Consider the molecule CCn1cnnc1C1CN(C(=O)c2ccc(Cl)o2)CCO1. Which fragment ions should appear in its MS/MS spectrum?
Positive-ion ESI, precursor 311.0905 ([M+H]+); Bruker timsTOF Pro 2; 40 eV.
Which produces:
- 70.041 : 3
- 72.985 : 3
- 98.072 : 6
- 110.072 : 2
- 112.051 : 4
- 127.990 : 13
- 128.974 : 100
- 140.082 : 5
- 148.087 : 4
- 172.016 : 4
- 181.072 : 22
- 209.104 : 4
- 214.027 : 19
- 240.054 : 4
Ion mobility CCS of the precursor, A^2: 166.6
